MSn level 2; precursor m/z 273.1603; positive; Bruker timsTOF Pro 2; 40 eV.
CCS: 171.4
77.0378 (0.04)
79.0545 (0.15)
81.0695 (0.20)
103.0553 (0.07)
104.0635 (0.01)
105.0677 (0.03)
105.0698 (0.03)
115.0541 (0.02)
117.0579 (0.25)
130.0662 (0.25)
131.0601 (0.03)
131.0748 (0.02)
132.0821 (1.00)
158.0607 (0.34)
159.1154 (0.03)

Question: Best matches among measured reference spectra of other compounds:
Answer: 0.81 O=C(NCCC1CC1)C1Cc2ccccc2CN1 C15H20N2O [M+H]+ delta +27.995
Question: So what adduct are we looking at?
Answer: [M+H]+
Question: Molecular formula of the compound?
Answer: C16H20N2O2
Question: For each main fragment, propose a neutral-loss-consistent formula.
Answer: 158.0607 C10H8NO+, 132.0821 C9H10N+, 117.0579 C8H7N+
Question: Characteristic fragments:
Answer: 77.0378 = phenyl
Question: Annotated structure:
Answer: Cc1ccc2[nH]c(C(=O)NC3CCC(O)CC3)cc2c1
